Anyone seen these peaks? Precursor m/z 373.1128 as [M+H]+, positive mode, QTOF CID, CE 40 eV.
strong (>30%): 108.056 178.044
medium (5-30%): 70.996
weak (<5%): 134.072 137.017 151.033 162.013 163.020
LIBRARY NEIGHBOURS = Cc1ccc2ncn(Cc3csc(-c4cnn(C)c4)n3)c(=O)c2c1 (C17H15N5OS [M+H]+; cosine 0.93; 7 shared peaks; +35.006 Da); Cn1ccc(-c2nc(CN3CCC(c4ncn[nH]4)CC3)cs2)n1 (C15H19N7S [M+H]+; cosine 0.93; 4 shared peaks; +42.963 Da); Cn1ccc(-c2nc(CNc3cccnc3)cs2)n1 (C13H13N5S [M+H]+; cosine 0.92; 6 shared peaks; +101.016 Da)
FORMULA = C21H16N4OS
PRECURSOR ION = C21H17N4OS+
FRAGMENTS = 178.044 C8H8N3S+
SMILES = Cn1cc(-c2nc(COc3ccc(-c4ccc(C#N)cc4)cc3)cs2)cn1
